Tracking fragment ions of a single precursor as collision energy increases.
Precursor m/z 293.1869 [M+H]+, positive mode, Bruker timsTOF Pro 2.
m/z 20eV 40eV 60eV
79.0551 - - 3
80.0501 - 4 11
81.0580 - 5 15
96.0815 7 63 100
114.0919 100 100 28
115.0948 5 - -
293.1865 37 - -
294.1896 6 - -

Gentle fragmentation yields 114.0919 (C6H12NO+) as the main ion, while stronger fragmentation makes 96.0815 (C6H10N+) the main ion.
Write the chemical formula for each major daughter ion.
114.0919 C6H12NO+, 96.0815 C6H10N+, 81.0580 C5H7N+, 80.0501 C5H6N+
Write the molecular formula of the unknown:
C16H24N2O3
Give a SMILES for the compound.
CCOc1cccc(CNC(=O)C2(C)CC(O)CN2C)c1
